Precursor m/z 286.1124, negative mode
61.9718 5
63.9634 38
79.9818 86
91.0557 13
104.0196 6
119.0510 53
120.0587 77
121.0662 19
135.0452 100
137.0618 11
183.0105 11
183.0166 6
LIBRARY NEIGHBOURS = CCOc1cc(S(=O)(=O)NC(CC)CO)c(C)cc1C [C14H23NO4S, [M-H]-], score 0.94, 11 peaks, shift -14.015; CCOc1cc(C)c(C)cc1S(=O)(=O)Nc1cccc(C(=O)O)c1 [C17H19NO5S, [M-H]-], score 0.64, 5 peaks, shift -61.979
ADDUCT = [M-H]-
NEUTRAL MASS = 287.1191
CANDIDATE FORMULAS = C11H15F2N5O2 (+1.0 ppm), C13H21NO4S (+1.9 ppm), C10H19F2NO6 (+5.7 ppm), C17H13N5 (+9.0 ppm); 26 CHNOPSFCl formulas within 10 ppm
FORMULA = C13H21NO4S
SMILES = CCC(CO)NS(=O)(=O)c1cc(OC)c(C)cc1C
INSTRUMENT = Bruker timsTOF Pro 2
COLLISION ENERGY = 60 eV
CCS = 166.3
